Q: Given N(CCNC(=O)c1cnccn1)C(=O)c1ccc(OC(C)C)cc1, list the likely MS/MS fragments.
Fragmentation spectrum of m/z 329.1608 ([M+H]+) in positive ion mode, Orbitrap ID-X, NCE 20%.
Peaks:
large (30-100%): [163.0753 [C10H11O2+]]
medium (5-30%): [121.0283 [C7H5O2+]; 149.0821 [C7H9N4+]; 329.1584]
